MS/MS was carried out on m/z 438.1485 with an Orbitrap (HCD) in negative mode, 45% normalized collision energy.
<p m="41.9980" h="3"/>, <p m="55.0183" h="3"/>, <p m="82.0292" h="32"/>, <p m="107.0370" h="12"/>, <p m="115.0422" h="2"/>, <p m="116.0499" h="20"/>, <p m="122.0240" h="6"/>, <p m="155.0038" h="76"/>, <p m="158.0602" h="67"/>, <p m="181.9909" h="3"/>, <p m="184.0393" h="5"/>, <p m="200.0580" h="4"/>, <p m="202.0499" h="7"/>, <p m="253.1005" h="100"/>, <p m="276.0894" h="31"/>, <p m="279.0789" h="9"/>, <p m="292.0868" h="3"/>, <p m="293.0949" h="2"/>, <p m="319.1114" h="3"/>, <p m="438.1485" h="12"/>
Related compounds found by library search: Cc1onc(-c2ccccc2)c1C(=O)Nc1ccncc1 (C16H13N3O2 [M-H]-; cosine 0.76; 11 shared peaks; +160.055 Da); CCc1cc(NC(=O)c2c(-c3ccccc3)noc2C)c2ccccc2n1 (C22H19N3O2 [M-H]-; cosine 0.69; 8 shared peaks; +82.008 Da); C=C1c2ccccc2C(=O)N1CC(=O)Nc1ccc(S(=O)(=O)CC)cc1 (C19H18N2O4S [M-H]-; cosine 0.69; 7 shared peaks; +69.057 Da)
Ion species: [M-H]-
Formulas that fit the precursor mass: C12H25ClF3N7O5 (0.0 ppm), C23H25N3O4S (-1.8 ppm), C16H27F5NO5P (+2.4 ppm), C15H33Cl2FN3O4P (-2.7 ppm); 100 CHNOPSFCl formulas within 5 ppm
What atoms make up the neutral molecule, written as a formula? C23H25N3O4S
Which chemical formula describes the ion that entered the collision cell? C23H24N3O4S-
Propose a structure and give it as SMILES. Cc1onc(-c2ccccc2)c1C(=O)Nc1ccc(S(=O)(=O)N2CCC(C)CC2)cc1
